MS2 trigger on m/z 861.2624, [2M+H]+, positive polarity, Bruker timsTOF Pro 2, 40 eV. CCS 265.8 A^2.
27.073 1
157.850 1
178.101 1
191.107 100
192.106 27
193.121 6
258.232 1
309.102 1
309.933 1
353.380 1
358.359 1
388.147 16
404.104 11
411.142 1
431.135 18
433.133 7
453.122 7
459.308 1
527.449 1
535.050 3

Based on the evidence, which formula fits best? C22H23ClN2O5. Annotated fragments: 191.107 C12H15O2+. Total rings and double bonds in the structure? 12. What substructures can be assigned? amide; benzene ring; aryl chloride. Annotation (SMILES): O1c2cc(CNC(=O)CCn3c(=O)oc4cc(Cl)ccc43)c(OCC)cc2CC1C.
